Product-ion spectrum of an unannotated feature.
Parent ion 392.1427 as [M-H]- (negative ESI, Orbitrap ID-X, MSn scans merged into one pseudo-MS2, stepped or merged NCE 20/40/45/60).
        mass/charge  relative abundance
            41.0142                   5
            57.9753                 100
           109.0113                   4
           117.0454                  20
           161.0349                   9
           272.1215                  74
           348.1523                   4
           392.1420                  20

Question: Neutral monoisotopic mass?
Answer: 393.1511
Question: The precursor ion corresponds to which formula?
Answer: C22H22N3O2S-
Question: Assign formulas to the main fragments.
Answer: 272.1215 C15H18N3S-, 117.0454 C7H5N2-, 57.9753 CNS-
Question: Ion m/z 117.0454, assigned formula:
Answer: C7H5N2-
Question: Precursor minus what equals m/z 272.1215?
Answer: C7H4O2
Question: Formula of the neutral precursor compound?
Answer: C22H23N3O2S
Question: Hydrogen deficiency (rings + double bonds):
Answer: 13
Question: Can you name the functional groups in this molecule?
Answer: carboxylic acid, aniline nitrogen, benzene ring
Question: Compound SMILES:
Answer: Cc1cccc(NC2=NC(=S)N(c3cccc(C(=O)O)c3)C23CCCCC3)c1
